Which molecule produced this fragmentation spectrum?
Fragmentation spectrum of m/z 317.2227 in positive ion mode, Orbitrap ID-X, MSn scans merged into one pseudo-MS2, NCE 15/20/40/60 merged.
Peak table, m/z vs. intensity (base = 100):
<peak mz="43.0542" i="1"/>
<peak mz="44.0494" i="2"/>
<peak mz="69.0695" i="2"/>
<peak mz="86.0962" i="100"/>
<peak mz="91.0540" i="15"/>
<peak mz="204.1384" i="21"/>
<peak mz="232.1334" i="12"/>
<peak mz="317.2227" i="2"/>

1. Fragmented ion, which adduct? [M+H]+
2. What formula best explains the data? C19H28N2O2
3. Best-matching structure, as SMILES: CC(C)CC(NC(=O)Cc1ccccc1)C(=O)N1CCCCC1
